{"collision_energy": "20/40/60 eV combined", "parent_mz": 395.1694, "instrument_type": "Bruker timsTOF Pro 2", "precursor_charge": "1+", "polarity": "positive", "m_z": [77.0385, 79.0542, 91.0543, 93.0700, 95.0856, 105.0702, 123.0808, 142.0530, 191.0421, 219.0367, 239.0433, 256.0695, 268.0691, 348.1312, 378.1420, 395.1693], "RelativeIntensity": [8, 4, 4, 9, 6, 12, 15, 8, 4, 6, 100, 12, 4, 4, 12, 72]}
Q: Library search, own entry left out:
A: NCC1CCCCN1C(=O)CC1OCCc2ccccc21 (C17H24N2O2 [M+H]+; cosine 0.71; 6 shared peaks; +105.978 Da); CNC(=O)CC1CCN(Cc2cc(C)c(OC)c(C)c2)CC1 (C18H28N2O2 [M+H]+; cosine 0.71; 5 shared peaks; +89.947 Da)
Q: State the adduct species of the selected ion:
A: [M+H]+
Q: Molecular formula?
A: C19H21F3N4O2
Q: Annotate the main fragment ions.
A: 378.1420 C19H19F3N3O2+; 256.0695 C11H9F3N3O+; 239.0433 C11H6F3N2O+; 123.0808 C8H11O+; 105.0702 C8H9+
Q: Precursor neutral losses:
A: H3N (ammonia) to 378.1420
Q: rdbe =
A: 10
Q: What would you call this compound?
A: N-{3-amino-7-oxaspiro[3.5]nonan-1-yl}-1-phenyl-5-(trifluoromethyl)-1H-pyrazole-3-carboxamide
Q: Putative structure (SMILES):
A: C1(NC(=O)c2cc(C(F)(F)F)n(-c3ccccc3)n2)CC(N)C12CCOCC2
